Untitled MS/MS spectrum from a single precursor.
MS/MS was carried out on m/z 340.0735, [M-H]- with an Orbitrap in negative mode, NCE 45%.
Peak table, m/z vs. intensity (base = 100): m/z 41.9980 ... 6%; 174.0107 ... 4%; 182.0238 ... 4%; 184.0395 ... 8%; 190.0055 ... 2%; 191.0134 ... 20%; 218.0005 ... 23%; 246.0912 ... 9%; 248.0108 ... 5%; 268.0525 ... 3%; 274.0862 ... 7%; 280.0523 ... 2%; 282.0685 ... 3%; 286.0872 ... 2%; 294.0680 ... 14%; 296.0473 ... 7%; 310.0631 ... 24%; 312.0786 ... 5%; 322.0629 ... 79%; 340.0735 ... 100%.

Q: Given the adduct [M-H]-, what is the neutral mass? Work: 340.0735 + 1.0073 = 341.0808 Da.
Accurate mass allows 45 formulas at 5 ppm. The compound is C19H16ClNO3 (-3.2 ppm, 12 rings plus double bonds).
Here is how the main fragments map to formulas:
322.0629 C19H13ClNO2-, loss of water (H2O)
310.0631 C18H13ClNO2-, loss of formaldehyde (CH2O)
294.0680 C18H13ClNO-, loss of CH2O2
246.0912 C17H12NO-, loss of C2H3ClO2
218.0005 C11H5ClNO2-, loss of C8H10O
Fragment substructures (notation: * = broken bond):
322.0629 *Cc1ccc(-c2ccc(NC(=O)c3cccc(C)c3)cc2Cl)o1
310.0631 *c1ccc(-c2ccc(NC(=O)c3cccc(C)c3)cc2Cl)o1
218.0005 *C(=O)Nc1ccc(-c2ccc(*)o2)c(Cl)c1
Verdict: c1cc(CO)oc1-c1ccc(NC(=O)c2cccc(C)c2)cc1Cl (formula C19H16ClNO3).
